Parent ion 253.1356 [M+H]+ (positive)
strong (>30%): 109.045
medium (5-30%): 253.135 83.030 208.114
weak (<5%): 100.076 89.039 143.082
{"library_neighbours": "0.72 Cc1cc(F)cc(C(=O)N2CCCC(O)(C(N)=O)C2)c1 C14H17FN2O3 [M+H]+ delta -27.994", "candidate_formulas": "C6H17FN8S (+0.9 ppm), C14H21O2P (+1.6 ppm), C11H22FO3P (-2.9 ppm), C13H17FN2O2 (+3.6 ppm); 12 CHNOPSFCl formulas within 10 ppm", "formula": "C13H17FN2O2", "fragments": "208.114 C12H15FNO+, 109.045 C7H6F+", "neutral_losses": "CH3NO (formamide (or NH3 + CO)) to 208.114", "diagnostic_ions": "109.045 = fluorobenzyl; 100.076 = methylene-morpholinium", "rdbe": "6", "smiles": "c1(F)ccccc1CN1CC(C)OC(C(N)=O)C1", "instrument": "Bruker timsTOF Pro 2", "collision_energy": "stepped 20/40/60 eV", "ccs": "156.3"}
